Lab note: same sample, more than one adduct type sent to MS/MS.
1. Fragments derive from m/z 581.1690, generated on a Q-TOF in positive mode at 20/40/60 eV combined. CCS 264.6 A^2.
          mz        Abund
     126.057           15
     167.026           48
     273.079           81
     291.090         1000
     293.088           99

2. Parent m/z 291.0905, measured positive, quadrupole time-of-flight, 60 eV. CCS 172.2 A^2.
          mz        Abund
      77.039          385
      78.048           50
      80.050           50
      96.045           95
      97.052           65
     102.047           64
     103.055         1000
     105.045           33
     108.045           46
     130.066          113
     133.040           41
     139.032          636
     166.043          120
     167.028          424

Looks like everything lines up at 290.0809 from 581.1690 as [2M+H]+, 290.0832 from 291.0905 as [M+H]+ neutral.
{"formula": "C15H15ClN2O2", "fragments": "from the [2M+H]+ precursor, 291.090 C15H16ClN2O2+, 273.079 C15H14ClN2O+, 167.026 C9H8ClO+", "smiles": "Cc1cc(Cl)c(C(=O)Nc2c[nH]c(=O)c(C)c2)cc1C", "name": "2-chloro-4,5-dimethyl-N-(5-methyl-6-oxo-1,6-dihydropyridin-3-yl)benzamide"}
